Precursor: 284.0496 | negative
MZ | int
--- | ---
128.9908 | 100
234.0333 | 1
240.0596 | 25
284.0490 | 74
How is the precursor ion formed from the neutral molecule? [M-H]-. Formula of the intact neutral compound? C13H13ClFNO3. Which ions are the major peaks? 240.0596 C12H12ClFNO-; 128.9908 C6H3ClF-. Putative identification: 1-(5-chloro-2-fluorobenzoyl)-3-methylpyrrolidine-3-carboxylic acid. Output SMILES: CC1(C(=O)O)CCN(C(=O)c2cc(Cl)ccc2F)C1. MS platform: Bruker timsTOF Pro 2. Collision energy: stepped 20/40/60 eV. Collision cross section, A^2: 165.4.
